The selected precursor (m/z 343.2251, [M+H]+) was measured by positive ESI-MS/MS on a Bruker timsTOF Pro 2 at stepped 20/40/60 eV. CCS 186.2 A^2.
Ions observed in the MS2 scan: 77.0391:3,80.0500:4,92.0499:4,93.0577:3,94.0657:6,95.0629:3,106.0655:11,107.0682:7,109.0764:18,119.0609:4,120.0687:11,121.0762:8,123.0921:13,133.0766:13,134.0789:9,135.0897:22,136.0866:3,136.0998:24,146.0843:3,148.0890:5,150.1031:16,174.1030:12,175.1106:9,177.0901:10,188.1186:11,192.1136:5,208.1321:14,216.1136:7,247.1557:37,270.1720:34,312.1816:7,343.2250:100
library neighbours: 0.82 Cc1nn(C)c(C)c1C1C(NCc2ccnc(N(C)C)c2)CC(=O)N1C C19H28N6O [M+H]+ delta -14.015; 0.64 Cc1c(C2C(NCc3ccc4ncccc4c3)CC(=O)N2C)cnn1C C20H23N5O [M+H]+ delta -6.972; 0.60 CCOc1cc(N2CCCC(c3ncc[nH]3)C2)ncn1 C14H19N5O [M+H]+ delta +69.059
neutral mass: 342.2168
candidate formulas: C18H26N6O (+3.0 ppm), C22H30O3 (-4.9 ppm), C13H32FN4O3P (-5.2 ppm); 25 CHNOPSFCl formulas within 10 ppm
formula: C18H26N6O
precursor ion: C18H27N6O+
fragments: 270.1720 C15H20N5+; 247.1557 C13H19N4O+; 150.1031 C8H12N3+; 136.0998 C8H12N2+; 109.0764 C6H9N2+
smiles: Cc1c(C2C(NCc3ccnc(N(C)C)c3)CC(=O)N2C)cnn1C
